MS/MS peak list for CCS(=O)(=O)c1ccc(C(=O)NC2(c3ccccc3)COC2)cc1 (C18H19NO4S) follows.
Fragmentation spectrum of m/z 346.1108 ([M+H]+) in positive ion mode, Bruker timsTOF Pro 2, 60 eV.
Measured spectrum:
121.029	999
93.034	544
77.040	302	C6H5+
103.055	238	C8H7+
104.026	213	C7H4O+
105.070	201	C8H9+
79.055	181	C6H7+
115.055	144	C9H7+
92.026	120
91.055	105	C7H7+
103.042	84	C7H5N+
120.045	66	C7H6NO+
Collision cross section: 186.4
